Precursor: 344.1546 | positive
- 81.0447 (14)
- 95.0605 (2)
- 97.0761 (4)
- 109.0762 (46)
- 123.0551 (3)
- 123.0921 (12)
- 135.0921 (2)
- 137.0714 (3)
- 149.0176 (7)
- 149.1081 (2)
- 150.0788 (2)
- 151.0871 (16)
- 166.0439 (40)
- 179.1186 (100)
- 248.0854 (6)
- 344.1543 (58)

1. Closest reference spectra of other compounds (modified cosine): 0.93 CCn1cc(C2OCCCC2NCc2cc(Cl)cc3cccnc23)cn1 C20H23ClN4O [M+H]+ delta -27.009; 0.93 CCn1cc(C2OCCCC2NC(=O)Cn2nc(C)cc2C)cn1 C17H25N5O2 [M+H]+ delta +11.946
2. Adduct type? [M+H]+
3. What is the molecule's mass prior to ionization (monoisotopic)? 343.1467
4. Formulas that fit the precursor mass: C17H21N5OS (+1.9 ppm), C13H29NO5S2 (-4.1 ppm), C21H23ClFN (-8.7 ppm); 48 CHNOPSFCl formulas within 10 ppm
5. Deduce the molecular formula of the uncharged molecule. C17H21N5OS
6. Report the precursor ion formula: C17H22N5OS+
7. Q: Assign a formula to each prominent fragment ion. 179.1186 C10H15N2O+, 166.0439 C7H8N3S+, 109.0762 C6H9N2+
8. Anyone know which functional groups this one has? thiophene, pyrazole, pyrimidine
9. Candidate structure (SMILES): CCn1cc(C2OCCCC2Nc2ncnc3sc(C)cc23)cn1
10. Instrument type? Bruker timsTOF Pro 2
11. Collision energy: 20/40/60 eV combined
12. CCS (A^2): 183.3
